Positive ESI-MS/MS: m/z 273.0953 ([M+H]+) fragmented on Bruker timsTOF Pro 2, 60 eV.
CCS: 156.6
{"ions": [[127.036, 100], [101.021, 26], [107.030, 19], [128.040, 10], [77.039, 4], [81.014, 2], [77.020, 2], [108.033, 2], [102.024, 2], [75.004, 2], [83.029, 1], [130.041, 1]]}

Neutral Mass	272.0874
Precursor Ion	C14H11F2N4+
Fragments	127.036 C7H5F2+; 107.030 C7H4F+; 77.039 C6H5+
Diagnostic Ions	77.039 = phenyl
Formula	C14H10F2N4
Rdbe	11
Groups	benzene ring; pyridine; aryl fluoride
Smiles	Fc1ccc(CNc2ccc3nccnc3n2)c(F)c1
